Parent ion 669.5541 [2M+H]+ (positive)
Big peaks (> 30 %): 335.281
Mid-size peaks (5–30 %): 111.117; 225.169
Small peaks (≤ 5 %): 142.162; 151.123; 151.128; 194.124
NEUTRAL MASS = 334.2733
FORMULA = C19H34N4O
FRAGMENTS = 335.281 C19H35N4O+, 225.169 C11H21N4O+, 151.123 C9H15N2+, 111.117 C8H15+
GROUPS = urea; pyrazole
SMILES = Cc1nn(C)c(C)c1CC(C)NC(=O)N(C)C(C)C1CCCCC1
INSTRUMENT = Bruker timsTOF Pro 2
COLLISION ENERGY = 40 eV
CCS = 265.6
